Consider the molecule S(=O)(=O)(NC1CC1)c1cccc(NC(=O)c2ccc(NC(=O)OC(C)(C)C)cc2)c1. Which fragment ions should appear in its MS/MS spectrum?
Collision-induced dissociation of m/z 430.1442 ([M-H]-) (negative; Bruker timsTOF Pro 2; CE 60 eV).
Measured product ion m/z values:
210.0801(1000)
236.0598(210)
90.0350(159)
209.0725(137)
92.0508(118)
118.0290(27)
211.0548(22)
